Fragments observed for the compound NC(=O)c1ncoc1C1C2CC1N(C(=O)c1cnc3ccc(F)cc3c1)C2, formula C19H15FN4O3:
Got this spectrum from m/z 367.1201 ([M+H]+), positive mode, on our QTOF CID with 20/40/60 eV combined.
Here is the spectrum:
**abundant (30-100%)** 367.1207 174.0357 146.0410
**less abundant (5-30%)** 203.0615 151.0509 134.0245 126.0348 106.0295
**low abundance (0-5%)** 149.0714 119.0302 108.0450 78.0341
CCS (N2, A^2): 181.4
